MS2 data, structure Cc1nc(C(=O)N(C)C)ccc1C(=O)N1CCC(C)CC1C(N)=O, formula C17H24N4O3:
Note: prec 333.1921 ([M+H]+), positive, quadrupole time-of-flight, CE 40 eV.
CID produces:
98.0967	20
120.0447	6
122.0605	6
141.1026	26
148.0398	8
163.0870	32
169.0977	17
191.0820	100
Collision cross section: 183.7
